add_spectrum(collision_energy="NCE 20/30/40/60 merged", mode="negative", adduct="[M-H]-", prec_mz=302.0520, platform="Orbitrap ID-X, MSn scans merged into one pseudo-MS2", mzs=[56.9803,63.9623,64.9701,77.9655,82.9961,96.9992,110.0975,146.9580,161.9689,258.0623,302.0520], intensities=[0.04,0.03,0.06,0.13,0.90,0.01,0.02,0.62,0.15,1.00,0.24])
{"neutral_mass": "303.0599", "formula": "C12H17NO4S2", "neutral_losses": "CO2 (carbon dioxide) to 258.0623", "smiles": "CC(C)C1(C(=O)O)CCN(S(=O)(=O)c2cccs2)C1"}
